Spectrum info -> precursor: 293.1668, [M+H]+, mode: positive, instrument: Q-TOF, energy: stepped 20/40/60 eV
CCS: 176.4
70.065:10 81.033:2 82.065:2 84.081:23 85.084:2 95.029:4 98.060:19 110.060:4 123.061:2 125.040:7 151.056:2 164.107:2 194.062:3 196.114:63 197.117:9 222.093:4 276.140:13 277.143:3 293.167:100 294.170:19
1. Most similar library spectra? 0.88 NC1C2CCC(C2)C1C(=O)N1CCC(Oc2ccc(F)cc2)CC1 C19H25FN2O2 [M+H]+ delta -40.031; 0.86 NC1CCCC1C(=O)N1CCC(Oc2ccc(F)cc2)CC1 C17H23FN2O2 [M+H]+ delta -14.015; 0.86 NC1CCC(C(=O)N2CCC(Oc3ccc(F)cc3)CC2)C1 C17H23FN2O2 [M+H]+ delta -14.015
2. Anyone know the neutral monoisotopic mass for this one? 292.1587
3. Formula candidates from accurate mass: C18H25ClO (+0.4 ppm), C16H21FN2O2 (+2.8 ppm), C11H19F3N6 (-9.6 ppm); 15 CHNOPSFCl formulas within 10 ppm
4. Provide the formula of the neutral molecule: C16H21FN2O2
5. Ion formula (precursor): C16H22FN2O2+
6. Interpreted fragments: 196.114 C11H15FNO+; 98.060 C5H8NO+; 84.081 C5H10N+
7. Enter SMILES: NC1CC(C(=O)N2CCC(Oc3cccc(F)c3)CC2)C1
